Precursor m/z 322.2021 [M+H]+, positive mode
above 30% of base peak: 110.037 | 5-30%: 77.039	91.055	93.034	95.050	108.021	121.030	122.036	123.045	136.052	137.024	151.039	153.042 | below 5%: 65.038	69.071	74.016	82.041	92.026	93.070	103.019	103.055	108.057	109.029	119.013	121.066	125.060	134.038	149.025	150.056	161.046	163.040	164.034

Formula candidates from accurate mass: C11H24F5N5 (-1.1 ppm), C18H27NO4 (+2.5 ppm), C16H29F2NOS (+3.2 ppm); 15 CHNOPSFCl formulas within 10 ppm. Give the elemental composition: C18H27NO4. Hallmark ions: 77.039 = phenyl. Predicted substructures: amide; alcohol; methoxy; benzene ring; long alkyl chain. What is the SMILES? COc1ccc(C(=O)NC2CCCCCCC2)cc1OCCO. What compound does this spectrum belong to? N-cyclooctyl-3-(2-hydroxyethoxy)-4-methoxybenzamide. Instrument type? Bruker timsTOF Pro 2. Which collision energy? 60 eV. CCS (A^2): 185.0.
